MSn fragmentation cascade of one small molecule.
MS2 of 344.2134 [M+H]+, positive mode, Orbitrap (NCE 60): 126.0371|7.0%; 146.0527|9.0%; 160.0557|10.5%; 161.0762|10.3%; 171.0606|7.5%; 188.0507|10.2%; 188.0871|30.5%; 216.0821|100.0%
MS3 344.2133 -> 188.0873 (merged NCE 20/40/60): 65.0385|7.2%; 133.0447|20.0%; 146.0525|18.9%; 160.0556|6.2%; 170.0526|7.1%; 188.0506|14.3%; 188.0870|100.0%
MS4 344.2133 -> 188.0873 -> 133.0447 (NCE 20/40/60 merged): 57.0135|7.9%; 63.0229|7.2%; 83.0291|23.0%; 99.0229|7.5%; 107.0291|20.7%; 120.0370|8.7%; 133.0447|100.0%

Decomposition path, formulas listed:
C20H27FN3O+ -(C8H16N2O)-> C12H11FN+ -(C3H5N)-> C9H6F+
What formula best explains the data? C20H26FN3O. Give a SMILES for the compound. CCCN1CCN(C(=O)c2cc(-c3ccc(F)cc3)cn2CC)CC1. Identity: 1-[1-ETHYL-4-(4-FLUOROPHENYL)-1H-PYRROLE-2-CARBONYL]-4-PROPYLPIPERAZINE.
